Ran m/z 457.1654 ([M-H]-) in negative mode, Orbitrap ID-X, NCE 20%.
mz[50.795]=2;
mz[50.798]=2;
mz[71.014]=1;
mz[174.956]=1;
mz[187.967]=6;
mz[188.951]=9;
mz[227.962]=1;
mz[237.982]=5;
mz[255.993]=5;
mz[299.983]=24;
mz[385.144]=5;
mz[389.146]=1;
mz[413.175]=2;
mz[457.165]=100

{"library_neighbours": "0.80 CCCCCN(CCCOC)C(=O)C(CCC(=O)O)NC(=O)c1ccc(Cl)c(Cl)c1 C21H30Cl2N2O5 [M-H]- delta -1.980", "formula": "C22H32Cl2N2O4", "class": "Organic acids and derivatives > Carboxylic acids and derivatives > Amino acids, peptides, and analogues", "smiles": "C(CCC)CN(CCCCC)C(=O)C(CCC(=O)O)NC(=O)c1ccc(Cl)c(Cl)c1", "name": "Lorglumide"}
